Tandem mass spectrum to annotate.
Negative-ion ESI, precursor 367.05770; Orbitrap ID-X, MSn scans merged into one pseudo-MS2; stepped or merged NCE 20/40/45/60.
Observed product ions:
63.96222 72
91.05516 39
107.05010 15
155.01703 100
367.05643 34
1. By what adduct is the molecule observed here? [M-H]-
2. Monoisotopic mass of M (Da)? 368.0653
3. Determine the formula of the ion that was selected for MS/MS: C19H15N2O2S2-
4. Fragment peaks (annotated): 155.01703 C7H7O2S-, 91.05516 C7H7-, 63.96222 O2S-
5. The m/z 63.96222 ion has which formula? O2S-
6. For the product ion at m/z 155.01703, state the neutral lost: C12H8N2S
7. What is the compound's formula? C19H16N2O2S2
8. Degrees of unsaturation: 13
9. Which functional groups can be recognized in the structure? aniline nitrogen; nitrile; sulfonamide; benzene ring; thiophene
10. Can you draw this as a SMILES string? Cc1ccc(S(=O)(=O)Nc2cc(-c3ccc(C#N)s3)ccc2C)cc1
